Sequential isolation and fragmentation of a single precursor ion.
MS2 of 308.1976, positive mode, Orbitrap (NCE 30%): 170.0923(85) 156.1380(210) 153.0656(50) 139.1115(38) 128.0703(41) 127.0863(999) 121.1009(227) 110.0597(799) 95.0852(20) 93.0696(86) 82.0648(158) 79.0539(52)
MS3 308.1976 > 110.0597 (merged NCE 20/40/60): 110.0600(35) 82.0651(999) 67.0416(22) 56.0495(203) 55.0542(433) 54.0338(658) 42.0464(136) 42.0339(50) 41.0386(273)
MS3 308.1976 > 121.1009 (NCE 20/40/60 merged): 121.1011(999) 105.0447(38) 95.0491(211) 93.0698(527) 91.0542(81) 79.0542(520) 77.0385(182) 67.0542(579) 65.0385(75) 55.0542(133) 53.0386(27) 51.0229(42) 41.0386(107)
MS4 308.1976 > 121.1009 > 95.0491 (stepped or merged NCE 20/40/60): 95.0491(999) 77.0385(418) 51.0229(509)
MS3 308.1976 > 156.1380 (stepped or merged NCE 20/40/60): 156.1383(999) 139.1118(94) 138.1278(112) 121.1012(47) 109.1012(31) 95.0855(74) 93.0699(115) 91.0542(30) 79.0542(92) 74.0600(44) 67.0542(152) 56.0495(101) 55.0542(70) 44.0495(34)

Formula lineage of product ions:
C16H26N3O3+ -(C10H18N2O2)-> C6H8NO+
C16H26N3O3+ -(C7H13N3O3)-> C9H13+
C16H26N3O3+ -(C7H8N2O2)-> C9H18NO+
Ion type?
[M+H]+
Top-ranked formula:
C16H25N3O3
Annotated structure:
C(C)c1nc(CNC(=O)NC2CCOC23CCCCC3)co1
